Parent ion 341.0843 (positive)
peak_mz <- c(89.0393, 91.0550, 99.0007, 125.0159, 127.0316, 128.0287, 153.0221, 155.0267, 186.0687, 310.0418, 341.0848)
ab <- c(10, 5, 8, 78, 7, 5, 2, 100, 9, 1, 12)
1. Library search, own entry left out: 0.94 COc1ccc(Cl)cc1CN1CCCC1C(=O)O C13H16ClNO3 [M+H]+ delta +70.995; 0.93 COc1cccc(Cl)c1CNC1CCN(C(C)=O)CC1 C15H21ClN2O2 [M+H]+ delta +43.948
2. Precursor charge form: [M+H]+
3. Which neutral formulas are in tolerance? C18H14FN2O2P (-2.0 ppm), C14H17ClN4O2S (+2.8 ppm), C14H11F3N4O3 (-3.8 ppm), C7H13F5N6O2S (+8.6 ppm), C12H16F3N2O4P (-8.7 ppm); 106 CHNOPSFCl formulas within 10 ppm
4. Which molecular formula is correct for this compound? C14H17ClN4O2S
5. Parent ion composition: C14H18ClN4O2S+
6. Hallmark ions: 125.0159 = chlorobenzyl, 91.0550 = benzyl/tropylium
7. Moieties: amide, methoxy, thioether, benzene ring, aryl chloride
8. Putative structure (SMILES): COc1ccc(Cl)cc1CN(C)C(=O)CSc1nc(C)n[nH]1
9. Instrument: Bruker timsTOF Pro 2
10. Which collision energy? stepped 20/40/60 eV
11. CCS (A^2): 179.0
